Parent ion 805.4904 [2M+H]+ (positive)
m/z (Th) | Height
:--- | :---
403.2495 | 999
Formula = C25H30N4O
Precursor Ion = C50H61N8O2+
Fragments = 403.2495 C25H31N4O+
Instrument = Bruker timsTOF Pro 2
Collision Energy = 40 eV
Ccs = 288.1
